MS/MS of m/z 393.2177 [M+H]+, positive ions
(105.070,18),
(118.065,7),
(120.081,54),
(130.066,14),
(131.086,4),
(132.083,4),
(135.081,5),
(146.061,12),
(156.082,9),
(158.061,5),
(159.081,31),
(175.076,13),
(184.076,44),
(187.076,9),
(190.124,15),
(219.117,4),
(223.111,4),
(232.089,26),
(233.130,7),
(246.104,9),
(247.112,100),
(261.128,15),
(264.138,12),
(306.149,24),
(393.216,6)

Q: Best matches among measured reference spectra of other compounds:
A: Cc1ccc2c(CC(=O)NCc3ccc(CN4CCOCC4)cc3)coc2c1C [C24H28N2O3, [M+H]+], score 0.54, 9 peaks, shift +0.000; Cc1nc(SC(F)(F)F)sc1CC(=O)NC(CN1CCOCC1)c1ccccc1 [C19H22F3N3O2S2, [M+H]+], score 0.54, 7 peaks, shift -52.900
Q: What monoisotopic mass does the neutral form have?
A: 392.2100
Q: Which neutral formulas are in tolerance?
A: C17H34ClN4O2P (-0.9 ppm), C24H28N2O3 (+1.1 ppm), C19H29ClN6O (+3.3 ppm); 64 CHNOPSFCl formulas within 10 ppm
Q: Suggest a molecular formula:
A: C24H28N2O3
Q: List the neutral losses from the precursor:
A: C4H9NO (morpholine) to 306.149
Q: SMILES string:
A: c12occ(CC(=O)NCc3ccccc3CN3CCOCC3)c1ccc(C)c2C
Q: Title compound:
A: 2-(6,7-dimethyl-1-benzofuran-3-yl)-N-({2-[(morpholin-4-yl)methyl]phenyl}methyl)acetamide
Q: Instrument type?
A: Bruker timsTOF Pro 2
Q: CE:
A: 40 eV
Q: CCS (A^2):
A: 192.6
